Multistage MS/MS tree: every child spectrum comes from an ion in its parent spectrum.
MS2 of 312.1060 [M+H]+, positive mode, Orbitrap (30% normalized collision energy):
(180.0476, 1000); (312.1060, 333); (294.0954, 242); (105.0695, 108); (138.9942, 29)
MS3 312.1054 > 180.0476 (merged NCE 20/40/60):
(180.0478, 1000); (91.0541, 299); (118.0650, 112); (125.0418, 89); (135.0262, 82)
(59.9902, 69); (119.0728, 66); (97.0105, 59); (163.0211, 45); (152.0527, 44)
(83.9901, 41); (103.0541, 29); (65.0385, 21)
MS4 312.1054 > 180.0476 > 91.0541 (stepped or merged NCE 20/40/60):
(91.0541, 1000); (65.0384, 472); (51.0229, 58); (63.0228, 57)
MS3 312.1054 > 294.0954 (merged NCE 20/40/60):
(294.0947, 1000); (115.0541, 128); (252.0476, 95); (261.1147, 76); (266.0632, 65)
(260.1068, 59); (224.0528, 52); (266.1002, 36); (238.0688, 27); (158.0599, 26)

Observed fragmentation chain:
C18H18NO2S+ -(C9H8O)-> C9H10NOS+ -(C2H3NOS)-> C7H7+
C18H18NO2S+ -(H2O)-> C18H16NOS+
formula: C18H17NO2S
smiles: O=c1oc(CCc2ccccc2)nc2sc3c(c12)CCCC3
